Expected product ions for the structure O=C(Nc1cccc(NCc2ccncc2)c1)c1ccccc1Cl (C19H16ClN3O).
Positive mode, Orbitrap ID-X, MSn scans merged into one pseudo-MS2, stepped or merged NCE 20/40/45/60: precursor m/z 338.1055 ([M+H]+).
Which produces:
- +++ [>30%]: 338.106 [C19H17ClN3O+],211.087 [C13H11N2O+],93.057 [C6H7N+],138.995 [C7H4ClO+],75.023 [C6H3+]
- ++ [5-30%]: 166.065 [C12H8N+],139.006,80.049 [C5H6N+]
